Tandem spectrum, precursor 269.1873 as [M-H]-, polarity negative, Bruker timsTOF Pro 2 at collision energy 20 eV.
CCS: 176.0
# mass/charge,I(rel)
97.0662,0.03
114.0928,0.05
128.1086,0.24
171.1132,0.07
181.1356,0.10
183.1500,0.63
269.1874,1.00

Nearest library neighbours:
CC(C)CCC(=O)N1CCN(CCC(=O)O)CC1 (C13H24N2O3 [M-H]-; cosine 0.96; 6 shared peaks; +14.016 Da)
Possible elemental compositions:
C14H26N2O3 (+0.9 ppm), C7H23FN8O2 (+6.6 ppm), C12H23FN6 (-8.3 ppm), C14H26F4 (-9.2 ppm); 5 CHNOPSFCl formulas within 10 ppm
State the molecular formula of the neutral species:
C14H26N2O3
Fragment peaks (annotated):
183.1500 C10H19N2O-, 181.1356 C10H17N2O-, 171.1132 C8H15N2O2-, 128.1086 C7H14NO-, 114.0928 C6H12NO-
If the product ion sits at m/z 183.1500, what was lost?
C4H6O2
Structure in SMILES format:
CCC(C)CC(=O)N1CCN(C(C)CC(=O)O)CC1
